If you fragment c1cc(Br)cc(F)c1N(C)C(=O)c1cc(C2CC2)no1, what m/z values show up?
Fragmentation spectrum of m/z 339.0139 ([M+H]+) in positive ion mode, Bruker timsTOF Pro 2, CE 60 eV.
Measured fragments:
strong (>30%): 123.0477 [C7H6FN+] 154.9495 [C6H4Br+] 160.9395 201.9658 [C7H6BrFN+] 214.9373 [C7H3BrFNO+]
medium (5-30%): 94.0209 [C6H3F+] 103.0413 [C7H5N+] 108.0250 108.0378 [C7H5F+] 116.0509 122.0407 [C7H5FN+] 124.0553 [C7H7FN+] 135.0487 [C8H6FN+] 136.0563 [C8H7FN+] 182.9557 186.9419
Collision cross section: 164.8
